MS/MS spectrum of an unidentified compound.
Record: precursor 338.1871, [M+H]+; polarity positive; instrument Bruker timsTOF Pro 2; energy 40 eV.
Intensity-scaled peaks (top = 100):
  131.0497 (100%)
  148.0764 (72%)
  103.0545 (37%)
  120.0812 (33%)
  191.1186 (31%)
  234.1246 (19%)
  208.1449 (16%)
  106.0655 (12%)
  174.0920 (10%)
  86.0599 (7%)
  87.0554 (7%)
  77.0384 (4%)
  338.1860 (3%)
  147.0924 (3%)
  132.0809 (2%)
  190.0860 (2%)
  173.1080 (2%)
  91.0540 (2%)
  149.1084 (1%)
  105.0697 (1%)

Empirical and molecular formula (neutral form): C20H23N3O2
Proposed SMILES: C1CN(C(=O)CCc2cncc(C)c2)C(c2ccccc2)CC(=O)N1
